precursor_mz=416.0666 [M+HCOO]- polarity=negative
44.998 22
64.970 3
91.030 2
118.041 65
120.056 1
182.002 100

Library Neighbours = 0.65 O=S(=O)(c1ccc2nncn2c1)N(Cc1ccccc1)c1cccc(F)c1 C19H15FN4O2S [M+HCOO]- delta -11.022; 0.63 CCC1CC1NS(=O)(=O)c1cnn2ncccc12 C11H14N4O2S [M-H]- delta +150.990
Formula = C16H13N5O4S
Smiles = c12ccc(N(CC#N)S(=O)(=O)c3ccc4nncn4c3)cc1OCCO2
Name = N-(CYANOMETHYL)-N-(2,3-DIHYDRO-1,4-BENZODIOXIN-6-YL)-[1,2,4]TRIAZOLO[4,3-A]PYRIDINE-6-SULFONAMIDE
Instrument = Orbitrap ID-X
Collision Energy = NCE 15/20/60 merged
